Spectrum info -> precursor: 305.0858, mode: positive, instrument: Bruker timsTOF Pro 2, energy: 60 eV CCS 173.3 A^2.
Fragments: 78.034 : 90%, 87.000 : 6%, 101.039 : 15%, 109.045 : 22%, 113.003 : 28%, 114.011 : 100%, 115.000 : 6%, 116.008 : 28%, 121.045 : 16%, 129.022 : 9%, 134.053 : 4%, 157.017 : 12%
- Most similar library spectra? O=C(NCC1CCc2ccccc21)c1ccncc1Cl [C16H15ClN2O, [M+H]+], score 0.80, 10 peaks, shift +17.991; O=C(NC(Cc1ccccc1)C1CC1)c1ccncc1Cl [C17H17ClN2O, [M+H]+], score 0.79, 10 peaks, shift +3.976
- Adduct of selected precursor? [M+H]+
- Possible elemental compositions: C13H17FO5S (+1.5 ppm), C16H14ClFN2O (+2.2 ppm), C11H23Cl2O3P (+7.7 ppm), C9H19ClFN2O4P (+9.9 ppm); 59 CHNOPSFCl formulas within 10 ppm
- Which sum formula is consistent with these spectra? C16H14ClFN2O
- Determine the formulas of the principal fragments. 114.011 C5H5ClN+; 109.045 C7H6F+; 78.034 C5H4N+
- Equivalents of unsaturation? 10
- Predicted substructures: amide; benzene ring; pyridine; aryl fluoride; aryl chloride
- Assigned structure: O=C(NCC1(c2ccc(F)cc2)CC1)c1ccncc1Cl
